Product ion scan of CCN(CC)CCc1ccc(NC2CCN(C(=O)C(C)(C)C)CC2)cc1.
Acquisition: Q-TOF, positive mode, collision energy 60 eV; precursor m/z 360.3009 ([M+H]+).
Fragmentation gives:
mass/charge;relative abundance
120.081;100
103.055;19
84.082;18
105.070;9
77.039;6
287.212;5
168.138;5
119.072;5
Ion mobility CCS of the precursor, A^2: 182.5
